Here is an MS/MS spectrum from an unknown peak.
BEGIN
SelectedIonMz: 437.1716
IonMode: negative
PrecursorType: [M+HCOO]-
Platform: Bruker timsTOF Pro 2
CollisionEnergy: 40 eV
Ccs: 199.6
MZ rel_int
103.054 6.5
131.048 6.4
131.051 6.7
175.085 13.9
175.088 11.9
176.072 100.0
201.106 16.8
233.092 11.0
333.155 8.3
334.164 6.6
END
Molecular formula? C23H24N2O4. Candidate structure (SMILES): Cc1c(C(C)NC(=O)COc2cccc(N3CCCC3=O)c2)oc2ccccc12.
